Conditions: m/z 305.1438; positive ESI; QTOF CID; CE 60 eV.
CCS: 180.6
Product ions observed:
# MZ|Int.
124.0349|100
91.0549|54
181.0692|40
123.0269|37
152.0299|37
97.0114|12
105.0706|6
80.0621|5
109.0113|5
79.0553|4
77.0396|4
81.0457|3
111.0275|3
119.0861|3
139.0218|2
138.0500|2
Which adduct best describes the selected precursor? [M+H]+
Neutral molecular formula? C15H20N4OS
Tentative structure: CCCc1sc(C(=O)NCc2nccc(N)n2)cc1CC
